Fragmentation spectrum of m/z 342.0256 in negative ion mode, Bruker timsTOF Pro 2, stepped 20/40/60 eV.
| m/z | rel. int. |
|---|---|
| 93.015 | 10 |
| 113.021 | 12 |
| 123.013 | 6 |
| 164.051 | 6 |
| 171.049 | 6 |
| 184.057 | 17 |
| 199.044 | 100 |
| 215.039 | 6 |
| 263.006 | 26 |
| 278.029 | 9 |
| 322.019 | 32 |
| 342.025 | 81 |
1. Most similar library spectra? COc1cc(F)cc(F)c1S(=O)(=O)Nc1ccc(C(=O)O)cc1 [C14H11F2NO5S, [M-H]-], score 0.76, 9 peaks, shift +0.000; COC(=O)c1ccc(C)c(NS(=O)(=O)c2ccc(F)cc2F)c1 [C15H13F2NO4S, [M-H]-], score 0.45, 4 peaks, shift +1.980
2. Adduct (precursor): [M-H]-
3. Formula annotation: C14H11F2NO5S
4. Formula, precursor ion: C14H10F2NO5S-
5. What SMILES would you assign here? OC(=O)c1cccc(NS(=O)(=O)c2c(F)cc(F)cc2OC)c1
6. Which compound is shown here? 3-(2,4-difluoro-6-methoxybenzenesulfonamido)benzoic acid
